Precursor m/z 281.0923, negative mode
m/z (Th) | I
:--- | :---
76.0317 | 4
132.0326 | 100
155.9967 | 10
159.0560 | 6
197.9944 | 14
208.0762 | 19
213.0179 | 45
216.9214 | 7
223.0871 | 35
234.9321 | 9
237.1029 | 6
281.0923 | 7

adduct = [M-H]-
candidate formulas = C11H15ClN6O (0.0 ppm), C9H11FN8O2 (+2.4 ppm), C16H14N2O3 (-3.1 ppm); 16 CHNOPSFCl formulas within 5 ppm
formula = C16H14N2O3
fragments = 237.1029 C15H13N2O-; 223.0871 C14H11N2O-; 208.0762 C14H10NO-; 159.0560 C9H7N2O-; 132.0326 C7H4N2O-; 76.0317 C6H4-
neutral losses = CO2 (carbon dioxide) to 237.1029
class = Benzopyrazoles / Indazoles
smiles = O=C(O)COc1nn(Cc2ccccc2)c2ccccc12
name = bendazac
instrument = Orbitrap ID-X, MSn scans merged into one pseudo-MS2
collision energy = stepped or merged NCE 15/20/40/60
